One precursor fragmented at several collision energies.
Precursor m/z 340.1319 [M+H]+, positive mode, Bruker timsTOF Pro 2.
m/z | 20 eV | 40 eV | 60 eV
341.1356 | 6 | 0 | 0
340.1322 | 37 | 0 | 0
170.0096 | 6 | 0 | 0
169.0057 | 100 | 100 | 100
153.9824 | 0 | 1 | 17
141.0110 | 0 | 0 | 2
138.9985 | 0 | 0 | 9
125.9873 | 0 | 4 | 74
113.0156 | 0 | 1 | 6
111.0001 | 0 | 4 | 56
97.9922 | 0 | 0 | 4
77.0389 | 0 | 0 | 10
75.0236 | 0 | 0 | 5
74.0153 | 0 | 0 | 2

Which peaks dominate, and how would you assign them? 169.0057 C8H6ClO2+, 153.9824 C7H3ClO2+, 125.9873 C6H3ClO+, 111.0001 C6H4Cl+
Give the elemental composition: C17H22ClNO4
Suggested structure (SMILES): c1(C(=O)N2CCC(CC(=O)OCC)CC2)ccc(Cl)cc1OC
